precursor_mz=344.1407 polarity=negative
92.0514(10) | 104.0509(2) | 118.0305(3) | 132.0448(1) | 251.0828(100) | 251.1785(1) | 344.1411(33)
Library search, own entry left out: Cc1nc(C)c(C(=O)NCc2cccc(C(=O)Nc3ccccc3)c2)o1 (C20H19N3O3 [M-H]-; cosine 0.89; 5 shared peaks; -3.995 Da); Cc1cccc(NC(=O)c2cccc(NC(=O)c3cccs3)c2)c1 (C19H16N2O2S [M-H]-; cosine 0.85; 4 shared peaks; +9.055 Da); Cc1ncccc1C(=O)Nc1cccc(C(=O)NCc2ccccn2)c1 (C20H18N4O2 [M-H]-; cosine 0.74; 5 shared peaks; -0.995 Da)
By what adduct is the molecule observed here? [M-H]-
Formula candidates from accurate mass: C13H21ClFN7O (-0.1 ppm), C21H19N3O2 (+0.7 ppm), C13H23N5O4S (+2.6 ppm), C12H25ClFN3O5 (+3.8 ppm); 59 CHNOPSFCl formulas within 10 ppm
What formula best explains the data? C21H19N3O2
Annotate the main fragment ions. 251.0828 C15H11N2O2-; 92.0514 C6H6N-
What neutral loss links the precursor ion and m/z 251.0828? C6H7N
Translate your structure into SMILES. N(Cc1ccccc1)C(=O)c1cccc(NC(=O)Cc2cccnc2)c1
Instrument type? Bruker timsTOF Pro 2
Energy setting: 20 eV
Collision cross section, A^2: 194.3
